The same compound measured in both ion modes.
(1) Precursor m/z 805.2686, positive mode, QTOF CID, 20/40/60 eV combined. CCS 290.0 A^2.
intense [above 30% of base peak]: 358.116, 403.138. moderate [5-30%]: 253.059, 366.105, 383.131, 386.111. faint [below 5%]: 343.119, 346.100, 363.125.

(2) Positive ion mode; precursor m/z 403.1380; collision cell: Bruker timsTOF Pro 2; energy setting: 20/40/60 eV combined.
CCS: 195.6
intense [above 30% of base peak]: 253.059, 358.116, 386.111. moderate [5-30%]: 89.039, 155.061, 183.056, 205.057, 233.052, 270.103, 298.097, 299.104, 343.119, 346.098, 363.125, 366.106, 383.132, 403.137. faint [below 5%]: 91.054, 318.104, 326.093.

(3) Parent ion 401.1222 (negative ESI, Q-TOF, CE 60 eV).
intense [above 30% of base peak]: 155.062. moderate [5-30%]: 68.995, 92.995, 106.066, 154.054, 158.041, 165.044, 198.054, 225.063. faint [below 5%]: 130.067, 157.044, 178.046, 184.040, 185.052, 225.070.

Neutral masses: 402.1307 from 805.2686 as [2M+H]+, 402.1307 from 403.1380 as [M+H]+, 402.1295 from 401.1222 as [M-H]-.
- Formula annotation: C20H17F3N4O2
- Peak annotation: from the [M-H]- precursor, 225.063 C11H8F3N2-, 155.062 C10H7N2-, 154.054 C10H6N2-, 106.066 C7H8N-, 68.995 CF3-
- What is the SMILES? NC(=O)Cc1ccc(NC(=O)c2cnn(-c3ccccc3C)c2C(F)(F)F)cc1
- What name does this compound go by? N-[4-(carbamoylmethyl)phenyl]-1-(2-methylphenyl)-5-(trifluoromethyl)-1H-pyrazole-4-carboxamide
